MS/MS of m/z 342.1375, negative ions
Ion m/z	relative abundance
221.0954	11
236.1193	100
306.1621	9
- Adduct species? [M+Cl]-
- Possible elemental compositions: C11H22F5N3O (-0.7 ppm), C19H21N3O (-1.2 ppm), C11H23ClFN7 (-2.1 ppm), C12H18FN9 (+3.8 ppm); 8 CHNOPSFCl formulas within 5 ppm
- What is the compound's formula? C19H21N3O
- Major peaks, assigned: 306.1621 C19H20N3O-, 236.1193 C15H14N3-, 221.0954 C14H11N3-
- Proposed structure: CCCC(=O)Nc1cc(-c2nc3ccc(C)cc3[nH]2)ccc1C
- What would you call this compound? N-[2-METHYL-5-(6-METHYL-1H-1,3-BENZODIAZOL-2-YL)PHENYL]BUTANAMIDE
- MS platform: Orbitrap ID-X
- CE: NCE 60%
